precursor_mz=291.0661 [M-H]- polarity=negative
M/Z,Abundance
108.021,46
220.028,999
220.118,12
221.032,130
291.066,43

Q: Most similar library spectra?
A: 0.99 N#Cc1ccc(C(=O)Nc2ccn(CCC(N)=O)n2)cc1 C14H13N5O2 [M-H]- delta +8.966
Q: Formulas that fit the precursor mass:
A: C13H13ClN4O2 (+2.3 ppm), C7H17FN2O7S (-2.3 ppm), C11H18ClN2O3P (-3.4 ppm); 57 CHNOPSFCl formulas within 10 ppm
Q: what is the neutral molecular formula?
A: C13H13ClN4O2
Q: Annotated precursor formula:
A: C13H12ClN4O2-
Q: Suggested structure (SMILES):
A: NC(=O)CCn1ccc(NC(=O)c2cccc(Cl)c2)n1
Q: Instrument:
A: Bruker timsTOF Pro 2
Q: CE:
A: 20 eV
Q: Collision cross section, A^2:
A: 169.4
